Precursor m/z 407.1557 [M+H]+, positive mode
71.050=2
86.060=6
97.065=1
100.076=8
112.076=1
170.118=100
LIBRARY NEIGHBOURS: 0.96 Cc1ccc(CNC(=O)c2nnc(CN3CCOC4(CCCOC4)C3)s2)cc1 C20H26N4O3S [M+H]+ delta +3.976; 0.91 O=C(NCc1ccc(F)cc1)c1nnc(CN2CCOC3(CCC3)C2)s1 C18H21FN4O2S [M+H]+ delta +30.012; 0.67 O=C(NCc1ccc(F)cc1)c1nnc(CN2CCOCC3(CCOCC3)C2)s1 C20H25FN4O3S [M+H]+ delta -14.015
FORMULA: C19H23FN4O3S
FRAGMENTS: 170.118 C9H16NO2+; 100.076 C5H10NO+; 86.060 C4H8NO+
SMILES: O=C(NCc1ccc(F)cc1)c1nnc(CN2CCOC3(CCCOC3)C2)s1
INSTRUMENT: Bruker timsTOF Pro 2
COLLISION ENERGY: 40 eV
CCS: 205.3
